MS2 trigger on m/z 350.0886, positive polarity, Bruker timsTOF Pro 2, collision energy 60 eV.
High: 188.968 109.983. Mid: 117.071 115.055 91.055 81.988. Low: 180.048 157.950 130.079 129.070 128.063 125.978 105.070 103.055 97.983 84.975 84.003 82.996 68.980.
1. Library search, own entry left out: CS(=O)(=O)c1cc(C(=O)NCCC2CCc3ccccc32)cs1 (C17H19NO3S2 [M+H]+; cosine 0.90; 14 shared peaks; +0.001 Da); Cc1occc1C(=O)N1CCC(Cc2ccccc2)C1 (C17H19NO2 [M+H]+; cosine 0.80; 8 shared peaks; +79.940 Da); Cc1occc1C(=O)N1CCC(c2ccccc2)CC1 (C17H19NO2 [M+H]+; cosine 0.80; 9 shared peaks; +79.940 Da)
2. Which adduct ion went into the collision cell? [M+H]+
3. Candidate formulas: C17H11N5O4 (+0.6 ppm), C17H19NO3S2 (+2.0 ppm), C11H22Cl2FN3O2S (+5.6 ppm); 96 CHNOPSFCl formulas within 10 ppm
4. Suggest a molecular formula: C17H19NO3S2
5. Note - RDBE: 9
6. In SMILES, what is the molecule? CS(=O)(=O)c1cc(C(=O)N2CCC(Cc3ccccc3)C2)cs1
